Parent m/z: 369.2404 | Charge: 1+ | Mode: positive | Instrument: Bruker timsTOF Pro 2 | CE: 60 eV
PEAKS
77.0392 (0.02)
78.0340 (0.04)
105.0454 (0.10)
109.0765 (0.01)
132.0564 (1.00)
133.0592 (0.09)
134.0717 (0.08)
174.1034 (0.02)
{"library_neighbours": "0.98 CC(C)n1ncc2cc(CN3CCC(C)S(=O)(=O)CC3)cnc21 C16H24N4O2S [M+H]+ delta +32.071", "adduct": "[M+H]+", "candidate_formulas": "C20H28N6O (+1.8 ppm), C16H33FN2O6 (+2.3 ppm), C20H36N2S2 (+3.1 ppm), C16H36N2O5S (-3.7 ppm); 35 CHNOPSFCl formulas within 10 ppm", "formula": "C20H28N6O", "precursor_ion": "C20H29N6O+", "fragments": "134.0717 C7H8N3+, 132.0564 C7H6N3+, 105.0454 C6H5N2+, 78.0340 C5H4N+", "smiles": "CCn1cc(C2OCCCC2NCc2cnc3c(cnn3C(C)C)c2)cn1", "name": "(2R,3S)-2-(1-ethyl-1H-pyrazol-4-yl)-N-{[1-(propan-2-yl)-1H-pyrazolo[3,4-b]pyridin-5-yl]methyl}oxan-3-amine"}
